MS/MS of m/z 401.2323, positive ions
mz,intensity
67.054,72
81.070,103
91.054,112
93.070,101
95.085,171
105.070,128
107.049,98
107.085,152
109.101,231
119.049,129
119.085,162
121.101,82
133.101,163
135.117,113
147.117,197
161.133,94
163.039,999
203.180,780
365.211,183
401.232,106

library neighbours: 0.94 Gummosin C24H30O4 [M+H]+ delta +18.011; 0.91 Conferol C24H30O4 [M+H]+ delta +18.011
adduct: [M+H]+
formula: C24H32O5
fragments: 203.180 C15H23+, 163.039 C9H7O3+, 109.101 C8H13+
class: Coumarins and derivatives
np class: Shikimates and Phenylpropanoids / Coumarins / Simple coumarins
smiles: CC1(O)CCC2C(C)(C)C(O)CCC2(C)C1COc1ccc2ccc(=O)oc2c1
name: 7-[(2,6-dihydroxy-2,5,5,8a-tetramethyl-3,4,4a,6,7,8-hexahydro-1H-naphthalen-1-yl)methoxy]chromen-2-one
reported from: Ferula assa-foetida, Ferula sinaica, Ferula sinkiangensis, Ferula persica and 8 more
instrument: Orbitrap ID-X
collision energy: stepped or merged NCE 20/30/60
